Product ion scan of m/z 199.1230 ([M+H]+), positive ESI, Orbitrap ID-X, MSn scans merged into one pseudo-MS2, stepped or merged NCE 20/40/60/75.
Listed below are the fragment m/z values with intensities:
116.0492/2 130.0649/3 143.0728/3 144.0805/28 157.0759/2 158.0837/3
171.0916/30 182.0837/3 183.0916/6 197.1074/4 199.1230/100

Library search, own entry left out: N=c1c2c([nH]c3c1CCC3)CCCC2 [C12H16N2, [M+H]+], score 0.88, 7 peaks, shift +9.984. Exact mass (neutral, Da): 198.1157. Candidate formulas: C13H14N2 (+0.1 ppm). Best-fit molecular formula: C13H14N2. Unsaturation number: 8. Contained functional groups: benzene ring; pyridine. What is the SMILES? Nc1c2c(nc3ccccc13)CCCC2. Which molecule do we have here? Tacrine.
